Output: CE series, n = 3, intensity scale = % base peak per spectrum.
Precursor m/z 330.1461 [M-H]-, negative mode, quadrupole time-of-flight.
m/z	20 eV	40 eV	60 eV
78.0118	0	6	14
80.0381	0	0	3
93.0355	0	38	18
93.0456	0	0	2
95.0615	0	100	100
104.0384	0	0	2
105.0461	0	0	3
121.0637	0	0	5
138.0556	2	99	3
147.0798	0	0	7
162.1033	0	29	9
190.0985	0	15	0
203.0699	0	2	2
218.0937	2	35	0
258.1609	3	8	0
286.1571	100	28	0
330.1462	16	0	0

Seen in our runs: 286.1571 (C16H20N3O2-) tops the low-energy scan, 95.0615 (C5H7N2-) tops the high-energy scan.
Fragments	286.1571 C16H20N3O2-; 218.0937 C11H12N3O2-; 190.0985 C10H12N3O-; 162.1033 C9H12N3-; 138.0556 C7H8NO2-; 95.0615 C5H7N2-; 93.0355 C6H5O-
Formula	C17H21N3O4
Smiles	CCc1oc(C(=O)N2CCCC2c2cnn(C)c2C)cc1C(=O)O
